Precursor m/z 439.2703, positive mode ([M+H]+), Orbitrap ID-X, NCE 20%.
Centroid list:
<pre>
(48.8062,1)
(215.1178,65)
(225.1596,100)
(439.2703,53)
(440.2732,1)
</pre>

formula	C25H34N4O3
rdbe	11
name	4-(4-BUTYLPIPERAZINE-1-CARBONYL)-1-(1-CYCLOPROPANECARBONYL-2,3-DIHYDRO-1H-INDOL-5-YL)PYRROLIDIN-2-ONE
smiles	CCCCN1CCN(C(=O)C2CC(=O)N(c3ccc4c(c3)CCN4C(=O)C3CC3)C2)CC1
